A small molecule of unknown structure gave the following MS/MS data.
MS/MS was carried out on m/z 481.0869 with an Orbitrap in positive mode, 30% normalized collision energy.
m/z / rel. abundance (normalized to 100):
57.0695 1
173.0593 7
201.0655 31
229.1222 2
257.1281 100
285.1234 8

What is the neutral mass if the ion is [M+H]+? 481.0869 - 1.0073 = 480.0796 Da.
The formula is C23H21BrN4O3 (-0.2 ppm, RDBE 15).
Fragment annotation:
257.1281 C15H17N2O2+, loss of C8H5BrN2O
201.0655 C11H9N2O2+, loss of C12H13BrN2O
Which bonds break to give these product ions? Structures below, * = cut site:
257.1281 *Cn1nc(-c2ccc(OCCCC)cc2)ccc1=O
Compound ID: 2-{[3-(2-BROMOPHENYL)-1,2,4-OXADIAZOL-5-YL]METHYL}-6-(4-BUTOXYPHENYL)-2,3-DIHYDROPYRIDAZIN-3-ONE; molecular formula C23H21BrN4O3; SMILES CCCCOc1ccc(-c2ccc(=O)n(Cc3nc(-c4ccccc4Br)no3)n2)cc1
